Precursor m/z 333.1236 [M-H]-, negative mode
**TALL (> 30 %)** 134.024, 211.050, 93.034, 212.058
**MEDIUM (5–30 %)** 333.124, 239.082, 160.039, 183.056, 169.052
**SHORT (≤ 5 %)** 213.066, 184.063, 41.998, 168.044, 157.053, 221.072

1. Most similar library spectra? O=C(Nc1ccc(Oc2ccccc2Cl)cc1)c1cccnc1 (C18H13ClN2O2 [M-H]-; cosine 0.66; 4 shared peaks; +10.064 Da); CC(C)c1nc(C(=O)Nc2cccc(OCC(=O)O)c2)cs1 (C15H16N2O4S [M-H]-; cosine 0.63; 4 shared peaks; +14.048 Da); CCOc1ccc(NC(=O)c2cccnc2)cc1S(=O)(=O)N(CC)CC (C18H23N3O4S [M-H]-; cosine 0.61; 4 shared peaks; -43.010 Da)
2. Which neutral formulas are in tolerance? C16H22F3O2P (-0.2 ppm), C20H18N2O3 (-2.6 ppm), C11H20FN6O3P (-2.9 ppm), C12H20ClFN6O2 (-3.5 ppm), C18H17F3N2O (+4.7 ppm); 32 CHNOPSFCl formulas within 5 ppm
3. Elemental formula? C20H18N2O3
4. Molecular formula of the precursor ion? C20H17N2O3-
5. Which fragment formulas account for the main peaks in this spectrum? 239.082 C14H11N2O2-; 213.066 C12H9N2O2-; 212.058 C12H8N2O2-; 211.050 C12H7N2O2-; 183.056 C11H7N2O-; 160.039 C9H6NO2-; 134.024 C7H4NO2-; 93.034 C6H5O-
6. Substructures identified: amide, benzene ring, pyridine
7. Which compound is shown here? N-[3-(2-phenoxyethoxy)phenyl]nicotinamide
8. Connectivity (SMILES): O=C(Nc1cccc(OCCOc2ccccc2)c1)c1cccnc1
9. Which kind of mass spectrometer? Orbitrap ID-X
10. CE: 45% (normalized)
